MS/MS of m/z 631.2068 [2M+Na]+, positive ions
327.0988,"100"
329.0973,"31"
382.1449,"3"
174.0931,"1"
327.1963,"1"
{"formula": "C15H17ClN4O", "smiles": "C1(C)CN(C(=O)c2ccn(-c3cccc(Cl)c3)n2)CCN1", "instrument": "Bruker timsTOF Pro 2", "collision_energy": "40 eV", "ccs": "242.8"}
